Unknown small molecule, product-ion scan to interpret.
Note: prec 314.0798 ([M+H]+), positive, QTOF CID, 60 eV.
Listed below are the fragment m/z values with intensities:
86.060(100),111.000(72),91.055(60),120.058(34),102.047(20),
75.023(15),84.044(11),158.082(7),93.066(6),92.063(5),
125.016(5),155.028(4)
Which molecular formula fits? C14H16ClNO5
SMILES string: CC(Oc1ccccc1Cl)C(=O)N1CCOCC1C(=O)O
